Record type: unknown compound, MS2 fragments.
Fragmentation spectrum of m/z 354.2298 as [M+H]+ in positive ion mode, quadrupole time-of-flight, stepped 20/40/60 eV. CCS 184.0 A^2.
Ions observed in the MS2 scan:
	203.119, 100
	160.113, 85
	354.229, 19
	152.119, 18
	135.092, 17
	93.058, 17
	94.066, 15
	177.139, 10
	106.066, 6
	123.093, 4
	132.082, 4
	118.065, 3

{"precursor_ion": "C20H28N5O+", "formula": "C20H27N5O", "rdbe": "10", "smiles": "Cn1ncc(C2CC2)c1CNC(=O)NC1CCCC1Cc1ccccn1", "name": "3-[(4-cyclopropyl-1-methyl-1H-pyrazol-5-yl)methyl]-1-{2-[(pyridin-2-yl)methyl]cyclopentyl}urea"}
